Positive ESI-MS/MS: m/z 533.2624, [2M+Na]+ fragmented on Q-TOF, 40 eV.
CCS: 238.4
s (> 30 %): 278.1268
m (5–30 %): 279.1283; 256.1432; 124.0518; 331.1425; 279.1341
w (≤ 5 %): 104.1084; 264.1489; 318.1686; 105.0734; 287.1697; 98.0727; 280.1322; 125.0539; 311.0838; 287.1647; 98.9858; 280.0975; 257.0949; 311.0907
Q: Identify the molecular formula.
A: C15H17N3O
Q: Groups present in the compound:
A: amide, benzene ring, pyrazole
Q: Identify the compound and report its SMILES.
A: c1ccc(C2CC2CC(=O)Nc2cc(C)n[nH]2)cc1
Q: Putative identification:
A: N-(3-methyl-1H-pyrazol-5-yl)-2-[(1S,2R)-2-phenylcyclopropyl]acetamide
